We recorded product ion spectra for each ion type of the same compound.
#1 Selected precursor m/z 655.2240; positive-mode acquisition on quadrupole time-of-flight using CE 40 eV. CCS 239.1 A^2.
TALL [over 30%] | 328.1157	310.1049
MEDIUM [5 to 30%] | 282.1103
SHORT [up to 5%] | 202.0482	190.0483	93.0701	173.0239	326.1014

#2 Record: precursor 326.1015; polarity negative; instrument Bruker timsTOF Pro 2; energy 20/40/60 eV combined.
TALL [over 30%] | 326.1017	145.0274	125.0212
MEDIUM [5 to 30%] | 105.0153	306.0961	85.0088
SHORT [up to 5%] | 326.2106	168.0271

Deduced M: 327.1084 from 655.2240 as [2M+H]+; 327.1088 from 326.1015 as [M-H]-.
1. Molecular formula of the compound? C16H16F3NO3
2. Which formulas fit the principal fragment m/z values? from the [2M+H]+ precursor, 328.1157 C16H17F3NO3+, 310.1049 C16H15F3NO2+, 282.1103 C15H15F3NO+
3. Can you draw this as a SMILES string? O=C(O)C1CC2CCC1N(C(=O)c1ccc(C(F)F)cc1F)C2
